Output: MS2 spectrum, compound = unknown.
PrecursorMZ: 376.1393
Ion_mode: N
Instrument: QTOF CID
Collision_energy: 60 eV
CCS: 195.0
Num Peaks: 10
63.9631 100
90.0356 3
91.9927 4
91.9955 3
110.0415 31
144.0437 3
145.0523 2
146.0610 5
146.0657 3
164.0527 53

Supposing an [M-H]- ion, M works out to 376.1393 + 1.0073 = 377.1466 Da.
Even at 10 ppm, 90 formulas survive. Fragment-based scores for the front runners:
C20H24FNO3S +1.3 ppm, 100%
C17H25F2NO4S -1.7 ppm, 100%
C10H22F3N7O3S +2.3 ppm, 97%
C14H25FN5O2PS +4.0 ppm, 100%
C12H23N7O5S -4.1 ppm, 100%
The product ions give C20H24FNO3S and C12H23N7O5S the same support; formula: C20H24FNO3S (+1.3 ppm, RDBE 9).
Explained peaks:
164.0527 C9H7FNO-, loss of C11H16O2S
146.0610 C9H8NO-, loss of C11H15FO2S
110.0415 C6H5FN-, loss of C14H18O3S
91.9927 C2H4O2S-, loss of C18H19FNO
63.9631 O2S-, loss of C20H23FNO
With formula C20H24FNO3S, the structure that explains the spectrum is c1cccc(F)c1NC(=O)C(C)S(=O)(=O)Cc1ccc(C(C)(C)C)cc1.
